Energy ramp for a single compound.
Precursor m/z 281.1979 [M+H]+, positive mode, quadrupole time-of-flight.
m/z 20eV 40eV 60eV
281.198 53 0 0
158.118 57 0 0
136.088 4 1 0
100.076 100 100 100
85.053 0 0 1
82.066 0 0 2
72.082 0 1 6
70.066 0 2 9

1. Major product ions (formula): 158.118 C8H16NO2+; 100.076 C5H10NO+
2. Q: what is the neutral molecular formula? C14H24N4O2
3. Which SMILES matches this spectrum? COCCC1COCCN1Cc1nnc(C2CC2)n1C
4. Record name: 4-[(5-cyclopropyl-4-methyl-4H-1,2,4-triazol-3-yl)methyl]-3-(2-methoxyethyl)morpholine
